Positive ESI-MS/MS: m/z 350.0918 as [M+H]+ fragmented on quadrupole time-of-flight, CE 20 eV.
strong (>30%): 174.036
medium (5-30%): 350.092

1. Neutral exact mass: 349.0838
2. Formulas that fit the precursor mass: C17H11F4N3O (+2.0 ppm), C10H19F3N3O3PS (+2.4 ppm), C12H22Cl2FNO5 (-4.0 ppm), C10H14F2N7O3P (-5.3 ppm), C11H14ClF2N7O2 (-5.8 ppm); 97 CHNOPSFCl formulas within 10 ppm
3. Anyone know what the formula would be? C17H11F4N3O
4. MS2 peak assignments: 174.036 C10H5FNO+
5. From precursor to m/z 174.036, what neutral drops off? C7H7F3N2
6. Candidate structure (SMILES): O=C(c1cc(F)cc2cccnc12)N(CC(F)(F)F)c1ccccn1
7. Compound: 6-fluoro-N-(pyridin-2-yl)-N-(2,2,2-trifluoroethyl)quinoline-8-carboxamide
